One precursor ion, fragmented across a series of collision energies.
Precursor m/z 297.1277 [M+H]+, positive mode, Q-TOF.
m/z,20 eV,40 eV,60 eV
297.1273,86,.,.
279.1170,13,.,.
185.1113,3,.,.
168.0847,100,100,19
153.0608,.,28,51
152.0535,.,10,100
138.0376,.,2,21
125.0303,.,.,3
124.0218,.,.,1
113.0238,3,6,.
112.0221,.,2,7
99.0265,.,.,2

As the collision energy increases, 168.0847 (C9H14NS+) gives way to 152.0535 (C8H10NS+) as the dominant ion.
fragments	279.1170 C14H19N2O2S+, 168.0847 C9H14NS+, 153.0608 C8H11NS+, 152.0535 C8H10NS+, 138.0376 C7H8NS+
formula	C14H20N2O3S
smiles	CC(NC(=O)C1CC1C(=O)O)c1nc(C(C)(C)C)cs1
